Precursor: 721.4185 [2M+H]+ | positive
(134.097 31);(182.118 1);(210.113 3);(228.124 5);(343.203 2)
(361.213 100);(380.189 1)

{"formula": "C20H28N2O4", "fragments": "361.213 C20H29N2O4+; 228.124 C11H18NO4+; 210.113 C11H16NO3+; 134.097 C9H12N+", "smiles": "CCCC(CNC(=O)C1CCC(=O)N(c2ccc(C)c(C)c2)C1)C(=O)O", "instrument": "Bruker timsTOF Pro 2", "collision_energy": "stepped 20/40/60 eV", "ccs": "269.2"}
